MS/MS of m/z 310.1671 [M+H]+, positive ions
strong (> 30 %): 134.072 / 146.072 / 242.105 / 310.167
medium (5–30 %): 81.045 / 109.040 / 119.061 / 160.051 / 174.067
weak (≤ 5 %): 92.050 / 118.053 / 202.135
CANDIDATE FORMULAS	C9H21ClFN9 (+1.9 ppm), C17H19N5O (+2.8 ppm), C16H24ClN3O (-3.1 ppm), C14H23N5OS (-8.1 ppm); 21 CHNOPSFCl formulas within 10 ppm
FORMULA	C17H19N5O
SMILES	O=C(Cn1cccn1)Nc1nc2ccccc2n1C1CCCC1
NAME	N-(1-cyclopentyl-1H-1,3-benzodiazol-2-yl)-2-(1H-pyrazol-1-yl)acetamide
INSTRUMENT	Bruker timsTOF Pro 2
COLLISION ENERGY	20/40/60 eV combined
CCS	170.7
